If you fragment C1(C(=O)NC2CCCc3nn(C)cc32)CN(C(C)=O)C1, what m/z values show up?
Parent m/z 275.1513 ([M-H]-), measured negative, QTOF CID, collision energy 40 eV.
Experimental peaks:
**ABUNDANT, >30%** 204.115 233.141
**LESS ABUNDANT, 5-30%** 99.056 105.035 148.088 151.086 162.104
**LOW ABUNDANCE, <5%** 81.036 96.044 98.060 108.045 146.071 187.077
